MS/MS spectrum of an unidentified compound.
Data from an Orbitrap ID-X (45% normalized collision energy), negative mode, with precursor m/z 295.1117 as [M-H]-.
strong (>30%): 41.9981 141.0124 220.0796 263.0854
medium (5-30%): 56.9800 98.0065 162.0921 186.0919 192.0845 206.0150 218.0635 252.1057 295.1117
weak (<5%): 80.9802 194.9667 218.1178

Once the [M-H]- adduct is accounted for, M = 295.1117 + 1.0073 = 296.1190 Da.
We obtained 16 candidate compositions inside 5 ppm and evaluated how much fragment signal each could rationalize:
C13H22ClFO4 -0.3 ppm, 32%
C9H21ClN6OS +1.2 ppm, 67%
C14H20N2O3S -1.6 ppm, 99%
C8H21N6O2PS +1.8 ppm, 78%
C12H14F2N6O -2.5 ppm, 48%
C14H20N2O3S is favoured by the fragmentation data (-1.6 ppm; RDBE 6).
The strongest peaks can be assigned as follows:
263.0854 C13H15N2O2S-, loss of methanol (CH4O)
252.1057 C13H18NO2S-, loss of isocyanic acid (CHNO)
220.0796 C12H14NOS-, loss of C2H5NO2
218.0635 C12H12NOS-, loss of C2H7NO2
206.0150 C9H6N2O2S-, loss of C5H13O
192.0845 C11H14NS-, loss of C3H5NO3
141.0124 C5H5N2OS-, loss of C9H14O2
98.0065 C4H4NS-, loss of C10H15NO3
41.9981 CNO-, loss of C13H19NO2S; cyanate
Structure: COC1(C(=O)Nc2csc(C(N)=O)c2)CCCCCC1 (C14H20N2O3S).
